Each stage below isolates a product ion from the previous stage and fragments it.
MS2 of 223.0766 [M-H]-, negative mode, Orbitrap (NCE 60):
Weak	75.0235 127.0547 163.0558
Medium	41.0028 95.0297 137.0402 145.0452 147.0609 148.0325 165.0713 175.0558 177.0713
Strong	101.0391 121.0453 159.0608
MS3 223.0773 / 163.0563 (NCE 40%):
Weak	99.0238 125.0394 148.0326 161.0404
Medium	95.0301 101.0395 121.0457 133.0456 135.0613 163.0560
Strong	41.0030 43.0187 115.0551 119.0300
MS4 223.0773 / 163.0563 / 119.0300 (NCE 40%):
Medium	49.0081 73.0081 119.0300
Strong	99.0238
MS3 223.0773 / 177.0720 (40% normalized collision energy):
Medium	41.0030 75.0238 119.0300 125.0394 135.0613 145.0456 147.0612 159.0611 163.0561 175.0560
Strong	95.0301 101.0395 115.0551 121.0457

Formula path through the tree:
C12H12FO3-, minus C2H4O2 gives C10H8FO-, minus C2H4O gives C8H4F-
C12H12FO3-, minus CH2O2 gives C11H10FO-
Formula	C12H13FO3
Smiles	O=C(O)C1(c2cccc(F)c2)CCOCC1
